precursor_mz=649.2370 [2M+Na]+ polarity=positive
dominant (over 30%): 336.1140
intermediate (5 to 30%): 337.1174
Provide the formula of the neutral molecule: C17H19N3OS
MS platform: Bruker timsTOF Pro 2
Collision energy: stepped 20/40/60 eV
CCS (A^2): 231.4
